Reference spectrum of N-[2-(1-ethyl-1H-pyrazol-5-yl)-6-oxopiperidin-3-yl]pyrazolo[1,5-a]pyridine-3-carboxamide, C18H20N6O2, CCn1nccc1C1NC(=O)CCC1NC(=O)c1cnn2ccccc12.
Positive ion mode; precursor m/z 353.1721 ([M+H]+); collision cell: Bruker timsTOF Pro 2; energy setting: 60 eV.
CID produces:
m/z 90.034[165] [C6H4N+]; 117.045[265] [C7H5N2+]; 122.072[57] [C6H8N3+]; 145.040[999] [C8H5N2O+].
